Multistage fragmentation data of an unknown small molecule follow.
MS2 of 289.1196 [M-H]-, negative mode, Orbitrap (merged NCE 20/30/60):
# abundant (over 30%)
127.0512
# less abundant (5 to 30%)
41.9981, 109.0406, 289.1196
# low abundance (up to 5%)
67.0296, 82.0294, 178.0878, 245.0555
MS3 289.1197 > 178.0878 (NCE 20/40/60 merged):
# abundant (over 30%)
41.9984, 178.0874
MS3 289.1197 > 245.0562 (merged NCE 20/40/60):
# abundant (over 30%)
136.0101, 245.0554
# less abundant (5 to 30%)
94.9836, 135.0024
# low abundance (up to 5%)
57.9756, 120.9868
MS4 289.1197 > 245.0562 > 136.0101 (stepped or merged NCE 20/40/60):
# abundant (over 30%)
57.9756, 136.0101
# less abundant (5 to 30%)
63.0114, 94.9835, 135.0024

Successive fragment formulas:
C15H17N2O4- -(C5H5NO2)-> C10H12NO2-
C15H17N2O4- -(C3H8)-> C12H9N2O4-
FORMULA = C15H18N2O4
SMILES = COc1cccc(CCC(=O)NC2CCC(=O)NC2=O)c1
